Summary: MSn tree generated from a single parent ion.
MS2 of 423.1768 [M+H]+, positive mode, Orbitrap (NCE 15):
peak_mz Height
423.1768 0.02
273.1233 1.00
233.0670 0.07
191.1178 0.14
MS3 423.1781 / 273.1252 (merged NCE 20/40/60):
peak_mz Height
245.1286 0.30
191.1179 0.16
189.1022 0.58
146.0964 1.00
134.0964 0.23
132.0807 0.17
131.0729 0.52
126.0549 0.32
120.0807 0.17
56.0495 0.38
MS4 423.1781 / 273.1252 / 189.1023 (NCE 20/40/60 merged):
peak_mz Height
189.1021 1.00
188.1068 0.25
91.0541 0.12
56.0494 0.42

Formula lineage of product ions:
C21H23N6O4+, minus C6H6N4O gives C15H17N2O3+, minus C4H4O2 gives C11H13N2O+
Formula: C21H22N6O4
Smiles: O=C1CN(C(=O)CCC(=O)Nc2ccc3[nH]c(=O)[nH]c3n2)CCN1c1ccc(C)cc1
